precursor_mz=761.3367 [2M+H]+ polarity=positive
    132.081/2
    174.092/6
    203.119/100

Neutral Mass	380.1649
Formula	C21H21FN4O2
Precursor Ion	C42H43F2N8O4+
Groups	amide, tertiary amine, benzene ring, aryl fluoride
Smiles	CC(=O)Nc1cccc2c1CCN(Cc1nc(-c3ccc(F)c(C)c3)no1)C2
Instrument	Bruker timsTOF Pro 2
Collision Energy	60 eV
Ccs	265.9
